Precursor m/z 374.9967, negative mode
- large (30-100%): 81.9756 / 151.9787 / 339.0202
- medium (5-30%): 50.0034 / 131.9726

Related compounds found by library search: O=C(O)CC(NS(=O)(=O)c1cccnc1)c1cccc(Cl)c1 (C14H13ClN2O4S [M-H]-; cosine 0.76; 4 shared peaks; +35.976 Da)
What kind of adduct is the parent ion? [M+Cl]-
Which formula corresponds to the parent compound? C10H11F3N4O2S2
Functional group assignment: sulfonamide; pyrazole; thiazole; trifluoromethyl
SMILES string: Cc1cnn(C)c1S(=O)(=O)NCc1nc(C(F)(F)F)cs1
Instrument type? Orbitrap ID-X, MSn scans merged into one pseudo-MS2
Collision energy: merged NCE 15/20/40/60
